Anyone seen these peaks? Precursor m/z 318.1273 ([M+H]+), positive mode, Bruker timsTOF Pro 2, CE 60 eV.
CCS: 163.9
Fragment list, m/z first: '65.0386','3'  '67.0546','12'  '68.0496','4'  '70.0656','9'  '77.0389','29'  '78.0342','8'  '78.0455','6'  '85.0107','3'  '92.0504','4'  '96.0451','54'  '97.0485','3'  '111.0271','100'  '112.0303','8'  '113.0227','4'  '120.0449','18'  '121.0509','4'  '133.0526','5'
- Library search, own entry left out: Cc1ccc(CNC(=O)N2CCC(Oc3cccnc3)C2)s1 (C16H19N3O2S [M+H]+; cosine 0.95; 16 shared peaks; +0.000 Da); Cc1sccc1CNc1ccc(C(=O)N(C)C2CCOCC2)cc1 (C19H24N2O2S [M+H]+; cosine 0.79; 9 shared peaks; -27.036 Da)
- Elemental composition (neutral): C16H19N3O2S
- Product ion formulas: 120.0449 C7H6NO+, 111.0271 C6H7S+, 96.0451 C5H6NO+
- Loss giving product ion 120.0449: C9H14N2OS
- IHD? 9
- Best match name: 3-(pyridin-3-yloxy)-N-[1-(thiophen-2-yl)ethyl]pyrrolidine-1-carboxamide
- Which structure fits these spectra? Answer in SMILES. CC(NC(=O)N1CCC(Oc2cccnc2)C1)c1cccs1
